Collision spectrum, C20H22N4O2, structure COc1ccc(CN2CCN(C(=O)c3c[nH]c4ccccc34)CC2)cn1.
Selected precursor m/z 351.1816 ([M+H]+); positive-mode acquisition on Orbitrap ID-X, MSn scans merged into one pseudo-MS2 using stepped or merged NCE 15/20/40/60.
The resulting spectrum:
+++ over 30% | 122.0599 [C7H8NO+], 144.0442 [C9H6NO+], 208.1444 [C11H18N3O+]
++ 5 to 30% | 42.0338 [C2H4N+], 53.0385 [C4H5+], 67.0541 [C5H7+], 85.0759 [C4H9N2+], 89.0385, 94.0650 [C6H8N+], 116.0493 [C8H6N+], 124.0755 [C7H10NO+], 130.0650 [C9H8N+], 239.1178, 351.1812 [C20H23N4O2+]
+ up to 5% | 63.0228 [C5H3+], 65.0385 [C5H5+], 92.0494 [C6H6N+], 110.0599 [C6H8NO+], 113.0709 [C5H9N2O+], 223.0865 [C14H11N2O+]
